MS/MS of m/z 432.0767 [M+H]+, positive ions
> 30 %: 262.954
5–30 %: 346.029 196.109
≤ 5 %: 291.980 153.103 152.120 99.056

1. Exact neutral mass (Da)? 431.0682
2. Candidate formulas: C16H16F2N3O7P (+0.1 ppm), C21H13N5O4S (+1.4 ppm), C11H19F5N3O5PS (-2.1 ppm), C18H17ClF3N3O2S (+2.8 ppm), C14H7F6N9O (+3.8 ppm); 286 CHNOPSFCl formulas within 10 ppm
3. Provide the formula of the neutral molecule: C18H17ClF3N3O2S
4. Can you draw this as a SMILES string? O=C(c1sc2cc(C(F)(F)F)ccc2c1Cl)N1CCCC(N2CCNC2=O)C1
5. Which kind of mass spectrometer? Bruker timsTOF Pro 2
6. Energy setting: 40 eV
7. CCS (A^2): 193.0
